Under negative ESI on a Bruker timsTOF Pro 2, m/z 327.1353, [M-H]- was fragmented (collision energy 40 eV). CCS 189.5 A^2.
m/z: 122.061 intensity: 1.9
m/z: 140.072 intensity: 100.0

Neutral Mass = 328.1423
Candidate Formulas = C18H20N2O4 (+0.8 ppm), C14H24F3O3P (+3.2 ppm), C18H23ClF2O (+6.2 ppm), C16H17FN6O (-6.7 ppm); 51 CHNOPSFCl formulas within 10 ppm
Formula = C18H20N2O4
Fragments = 140.072 C7H10NO2-
Smiles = O=C(O)C1CC2CCC1N2C(=O)CN1C(=O)CCc2ccccc21
